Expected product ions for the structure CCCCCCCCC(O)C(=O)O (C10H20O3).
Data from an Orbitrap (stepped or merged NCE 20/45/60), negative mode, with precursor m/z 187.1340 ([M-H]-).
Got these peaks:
mz[139.112] = 4
mz[141.128] = 44
mz[187.133] = 100
